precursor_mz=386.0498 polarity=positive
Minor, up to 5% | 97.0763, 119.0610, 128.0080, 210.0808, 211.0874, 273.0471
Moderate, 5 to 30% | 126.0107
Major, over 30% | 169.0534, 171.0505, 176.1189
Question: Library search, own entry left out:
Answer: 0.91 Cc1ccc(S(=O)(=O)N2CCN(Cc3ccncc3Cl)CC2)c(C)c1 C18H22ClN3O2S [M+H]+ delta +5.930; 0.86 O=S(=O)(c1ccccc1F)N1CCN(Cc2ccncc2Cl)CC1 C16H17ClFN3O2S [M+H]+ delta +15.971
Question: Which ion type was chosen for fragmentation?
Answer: [M+H]+
Question: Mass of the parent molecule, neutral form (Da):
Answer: 385.0419
Question: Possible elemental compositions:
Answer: C14H15F4NO3S2 (-1.1 ppm), C16H17Cl2N3O2S (+1.7 ppm), C14H10ClF6N3O (+2.2 ppm), C21H17Cl2NS (-8.7 ppm); 183 CHNOPSFCl formulas within 10 ppm
Question: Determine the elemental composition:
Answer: C16H17Cl2N3O2S
Question: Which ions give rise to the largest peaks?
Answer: 273.0471 C11H14ClN2O2S+, 176.1189 C10H14N3+, 169.0534 C8H10ClN2+, 126.0107 C6H5ClN+, 97.0763 C5H9N2+
Question: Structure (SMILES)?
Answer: O=S(=O)(c1ccccc1Cl)N1CCN(Cc2ccncc2Cl)CC1
Question: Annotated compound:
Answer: 1-(2-chlorobenzenesulfonyl)-4-[(3-chloropyridin-4-yl)methyl]piperazine
Question: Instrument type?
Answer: Bruker timsTOF Pro 2
Question: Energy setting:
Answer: 40 eV
Question: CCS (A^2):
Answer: 184.1
